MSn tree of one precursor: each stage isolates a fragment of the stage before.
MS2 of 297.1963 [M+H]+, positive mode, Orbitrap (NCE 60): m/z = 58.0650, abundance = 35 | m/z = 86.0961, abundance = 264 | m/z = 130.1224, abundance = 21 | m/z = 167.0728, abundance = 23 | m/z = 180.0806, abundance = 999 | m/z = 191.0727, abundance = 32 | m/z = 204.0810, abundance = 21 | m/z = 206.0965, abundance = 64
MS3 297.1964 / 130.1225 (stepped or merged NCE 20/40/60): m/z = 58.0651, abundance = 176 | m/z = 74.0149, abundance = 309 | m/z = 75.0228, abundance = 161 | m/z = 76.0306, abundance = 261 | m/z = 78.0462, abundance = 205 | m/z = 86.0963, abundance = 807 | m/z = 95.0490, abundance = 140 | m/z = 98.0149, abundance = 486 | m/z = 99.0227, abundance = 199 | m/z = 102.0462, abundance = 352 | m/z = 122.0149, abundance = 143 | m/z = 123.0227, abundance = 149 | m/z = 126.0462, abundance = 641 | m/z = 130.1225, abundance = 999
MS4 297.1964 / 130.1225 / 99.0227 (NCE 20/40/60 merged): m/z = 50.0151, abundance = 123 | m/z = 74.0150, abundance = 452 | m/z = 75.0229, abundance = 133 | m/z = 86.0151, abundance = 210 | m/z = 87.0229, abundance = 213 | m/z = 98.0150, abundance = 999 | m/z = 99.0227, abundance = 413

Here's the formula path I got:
C19H25N2O+, minus C12H9N gives C7H16NO+
Q: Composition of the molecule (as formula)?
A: C19H24N2O
Q: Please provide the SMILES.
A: N(CC)(CC)CC(O)Cn1c2ccccc2c2ccccc21
